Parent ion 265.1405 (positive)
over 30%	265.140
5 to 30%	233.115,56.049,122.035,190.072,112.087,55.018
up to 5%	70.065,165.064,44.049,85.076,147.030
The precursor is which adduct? [M+H]+
Formulas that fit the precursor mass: C11H24N2OS2 (+0.8 ppm), C11H16N6O2 (-0.9 ppm), C13H19F3O2 (-1.9 ppm), C16H18F2O (+2.5 ppm), C10H20N2O6 (+4.1 ppm); 6 CHNOPSFCl formulas within 5 ppm
Provide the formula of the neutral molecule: C11H16N6O2
Write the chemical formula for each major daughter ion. 233.115 C10H13N6O+; 190.072 C8H8N5O+; 56.049 C3H6N+
Tentative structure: O(C)Cc1cc(=O)n2[nH]c(N3CCNCC3)nc2n1
Which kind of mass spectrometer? Orbitrap ID-X, MSn scans merged into one pseudo-MS2
Which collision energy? merged NCE 20/40/45/60
